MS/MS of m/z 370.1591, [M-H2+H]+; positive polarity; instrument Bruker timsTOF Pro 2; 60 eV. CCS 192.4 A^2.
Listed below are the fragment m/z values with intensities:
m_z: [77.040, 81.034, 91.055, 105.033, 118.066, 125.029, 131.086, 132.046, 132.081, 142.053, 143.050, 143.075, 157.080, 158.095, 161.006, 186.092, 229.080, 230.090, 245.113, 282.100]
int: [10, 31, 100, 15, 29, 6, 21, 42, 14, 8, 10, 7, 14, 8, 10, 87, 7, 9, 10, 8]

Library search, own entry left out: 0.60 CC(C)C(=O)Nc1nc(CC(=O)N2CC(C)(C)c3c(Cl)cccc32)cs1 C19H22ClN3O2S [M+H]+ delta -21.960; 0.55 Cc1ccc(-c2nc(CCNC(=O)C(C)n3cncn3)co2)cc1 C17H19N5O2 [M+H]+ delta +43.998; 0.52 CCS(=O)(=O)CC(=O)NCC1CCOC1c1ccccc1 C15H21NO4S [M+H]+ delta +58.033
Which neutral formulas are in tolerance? C20H25N3O2S (+2.0 ppm), C15H25F4N3OS (+5.5 ppm), C17H29N3O2S2 (-7.1 ppm); 70 CHNOPSFCl formulas within 10 ppm
Formula: C20H25N3O2S
For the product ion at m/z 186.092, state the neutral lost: C8H12N2OS
What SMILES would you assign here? CC(C)(C)c1cnc(NC(=O)C(c2ccccc2)N2CCCCC2=O)s1
